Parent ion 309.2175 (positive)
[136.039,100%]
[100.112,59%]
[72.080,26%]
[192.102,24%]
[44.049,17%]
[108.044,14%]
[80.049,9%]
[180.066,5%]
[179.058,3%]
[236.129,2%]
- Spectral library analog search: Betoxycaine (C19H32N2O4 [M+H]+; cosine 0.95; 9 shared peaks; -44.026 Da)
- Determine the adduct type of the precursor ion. [M+H]+
- Which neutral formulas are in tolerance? C17H28N2O3 (+0.7 ppm), C10H28N8OS (-1.5 ppm), C14H29FN2O4 (-3.0 ppm), C12H29ClN6O (+3.5 ppm), C11H29N6O2P (+4.1 ppm); 7 CHNOPSFCl formulas within 5 ppm
- Suggest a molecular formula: C17H28N2O3
- Assign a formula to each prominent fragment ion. 192.102 C11H14NO2+; 136.039 C7H6NO2+; 100.112 C6H14N+; 72.080 C4H10N+; 44.049 C2H6N+
- So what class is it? Benzenoids > Benzene and substituted derivatives > Benzoic acids and derivatives
- SMILES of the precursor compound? CCCCOc1cc(C(=O)OCCN(CC)CC)ccc1N
- Identity: Oxybuprocaine
- Which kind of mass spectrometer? Orbitrap ID-X
- CE: 60% (normalized)
